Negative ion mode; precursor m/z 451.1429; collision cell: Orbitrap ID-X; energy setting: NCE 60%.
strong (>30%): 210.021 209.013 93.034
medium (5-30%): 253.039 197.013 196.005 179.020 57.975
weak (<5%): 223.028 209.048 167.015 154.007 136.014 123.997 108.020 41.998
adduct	[M-H]-
formula	C23H24N4O4S
smiles	Cn1c(=O)[nH]c(=O)c2c1nc(SCCc1ccccc1)n2CC(O)COc1ccccc1
